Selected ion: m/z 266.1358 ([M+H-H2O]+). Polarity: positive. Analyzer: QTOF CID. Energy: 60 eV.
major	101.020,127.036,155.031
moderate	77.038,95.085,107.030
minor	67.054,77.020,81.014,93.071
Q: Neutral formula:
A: C15H19F2NO2
Q: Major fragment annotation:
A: 155.031 C8H5F2O+; 127.036 C7H5F2+; 107.030 C7H4F+
Q: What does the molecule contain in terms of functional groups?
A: amide, alcohol, benzene ring, aryl fluoride
Q: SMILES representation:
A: Fc1cc(F)c(C)cc1C(=O)NC1CCCC1(C)CO
